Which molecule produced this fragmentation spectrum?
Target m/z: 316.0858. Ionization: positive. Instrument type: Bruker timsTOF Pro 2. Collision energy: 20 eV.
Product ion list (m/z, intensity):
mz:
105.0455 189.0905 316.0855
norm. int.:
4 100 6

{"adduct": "[M+H]+", "formula": "C16H14ClN3O2", "smiles": "c1(-c2ccncc2)noc(C(C)(C)Oc2ccc(Cl)cc2)n1"}
